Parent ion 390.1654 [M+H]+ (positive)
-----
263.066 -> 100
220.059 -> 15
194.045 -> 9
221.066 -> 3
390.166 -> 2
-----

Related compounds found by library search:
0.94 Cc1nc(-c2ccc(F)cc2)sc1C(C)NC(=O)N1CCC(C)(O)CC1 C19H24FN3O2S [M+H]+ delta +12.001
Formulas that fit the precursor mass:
C20H24FN3O2S (+2.0 ppm), C12H28N3O9P (+4.6 ppm), C11H23F3N7O3P (+7.5 ppm), C11H28ClN7O4S (-7.9 ppm); 104 CHNOPSFCl formulas within 10 ppm
What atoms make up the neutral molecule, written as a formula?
C20H24FN3O2S
Unsaturation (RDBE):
10
What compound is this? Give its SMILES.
Cc1nc(-c2ccc(F)cc2)sc1C(C)NC(=O)N1CCOC2(CCC2)C1
MS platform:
Bruker timsTOF Pro 2
Energy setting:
40 eV
Collision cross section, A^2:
199.0
